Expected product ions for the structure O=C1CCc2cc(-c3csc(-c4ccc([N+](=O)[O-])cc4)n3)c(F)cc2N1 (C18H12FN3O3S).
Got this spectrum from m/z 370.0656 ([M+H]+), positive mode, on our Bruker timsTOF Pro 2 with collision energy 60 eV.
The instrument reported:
over 30% at m/z 148.0551 [C9H7FN+],192.0283 [C10H7FNS+],193.0364 [C10H8FNS+],221.0307,282.0622,324.0745.
5 to 30% at m/z 165.0174,166.0251,178.0115 [C9H5FNS+],179.0178,295.0747,323.0659 [C18H12FN2OS+].
CCS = 188.6
